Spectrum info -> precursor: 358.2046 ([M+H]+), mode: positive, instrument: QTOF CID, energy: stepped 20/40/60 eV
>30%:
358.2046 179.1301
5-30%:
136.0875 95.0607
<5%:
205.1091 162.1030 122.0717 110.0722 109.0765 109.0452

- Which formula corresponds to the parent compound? C19H24FN5O
- Annotated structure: Cc1nccc(N2CCN(C(=O)NC(C)Cc3ccccc3F)CC2)n1
